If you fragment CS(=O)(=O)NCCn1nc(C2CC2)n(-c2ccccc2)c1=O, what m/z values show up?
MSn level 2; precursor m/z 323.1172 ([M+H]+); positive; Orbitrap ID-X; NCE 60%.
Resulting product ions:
41.0384	9
42.0336	19
44.0493	24
68.0491	96
95.0600	100
109.0756	41
119.0362	44
120.0440	11
122.0266	11
202.0974	76
214.0974	9
228.1135	7
